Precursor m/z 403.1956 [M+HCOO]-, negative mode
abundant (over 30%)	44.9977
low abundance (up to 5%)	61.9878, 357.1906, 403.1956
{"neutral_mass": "358.1980", "candidate_formulas": "C15H30N6S2 (+0.2 ppm), C20H24F2N4 (+1.4 ppm), C17H25F3N4O (-1.8 ppm); 22 CHNOPSFCl formulas within 5 ppm", "formula": "C17H25F3N4O", "precursor_ion": "C18H26F3N4O3-", "groups": "tertiary amine; urea; benzene ring; piperazine; trifluoromethyl", "smiles": "CC(CN1CCN(C)CC1)NC(=O)NCc1cccc(C(F)(F)F)c1", "instrument": "Orbitrap ID-X", "collision_energy": "15% (normalized)"}
